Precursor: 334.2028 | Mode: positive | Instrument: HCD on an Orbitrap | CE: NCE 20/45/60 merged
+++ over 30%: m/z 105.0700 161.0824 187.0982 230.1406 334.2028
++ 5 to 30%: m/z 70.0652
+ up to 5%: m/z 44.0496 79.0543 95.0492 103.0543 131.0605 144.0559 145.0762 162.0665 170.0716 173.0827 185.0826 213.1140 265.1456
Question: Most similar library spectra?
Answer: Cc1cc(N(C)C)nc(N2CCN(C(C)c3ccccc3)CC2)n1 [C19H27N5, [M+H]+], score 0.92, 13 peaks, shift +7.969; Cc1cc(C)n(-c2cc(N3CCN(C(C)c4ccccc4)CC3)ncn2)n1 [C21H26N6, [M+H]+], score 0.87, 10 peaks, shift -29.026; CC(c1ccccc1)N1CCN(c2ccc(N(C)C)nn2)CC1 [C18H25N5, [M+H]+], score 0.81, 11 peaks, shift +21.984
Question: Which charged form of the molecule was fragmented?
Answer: [M+H]+
Question: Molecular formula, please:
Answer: C20H23N5
Question: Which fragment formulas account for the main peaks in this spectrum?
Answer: 230.1406 C12H16N5+; 213.1140 C12H13N4+; 187.0982 C10H11N4+; 144.0559 C8H6N3+; 105.0700 C8H9+; 103.0543 C8H7+; 79.0543 C6H7+; 70.0652 C4H8N+
Question: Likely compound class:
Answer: Diazinanes / Piperazines
Question: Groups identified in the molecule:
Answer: secondary amine, benzene ring, piperazine, pyrimidine
Question: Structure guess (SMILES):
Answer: CC(Nc1nc(N2CCNCC2)nc2ccccc12)c1ccccc1
